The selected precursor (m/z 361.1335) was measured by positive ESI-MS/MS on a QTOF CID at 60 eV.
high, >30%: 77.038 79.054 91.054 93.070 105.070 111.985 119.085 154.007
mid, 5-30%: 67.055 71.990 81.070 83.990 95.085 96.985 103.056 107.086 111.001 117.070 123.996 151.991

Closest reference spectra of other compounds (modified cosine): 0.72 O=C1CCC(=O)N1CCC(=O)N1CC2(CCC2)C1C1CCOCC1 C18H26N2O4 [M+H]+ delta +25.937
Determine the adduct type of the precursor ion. [M+H]+
Molecular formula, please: C17H20N4O3S
Resolved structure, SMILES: O=C(c1nnc(-c2cscn2)o1)N1CC2(CCC2)C1C1CCOCC1
State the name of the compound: 1-(oxan-4-yl)-2-[5-(1,3-thiazol-4-yl)-1,3,4-oxadiazole-2-carbonyl]-2-azaspiro[3.3]heptane
